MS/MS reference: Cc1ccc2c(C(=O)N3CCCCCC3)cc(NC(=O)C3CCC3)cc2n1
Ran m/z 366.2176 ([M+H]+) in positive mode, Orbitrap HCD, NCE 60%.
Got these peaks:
241.0971   999 <C14H13N2O2+>
187.0865   692 <C11H11N2O+>
188.0706   334
269.1285   239 <C16H17N2O2+>
338.1861   232 <C20H24N3O2+>
284.1760   101 <C17H22N3O+>
366.2171   52 <C22H28N3O2+>
55.0543   27 <C4H7+>
285.1595   24
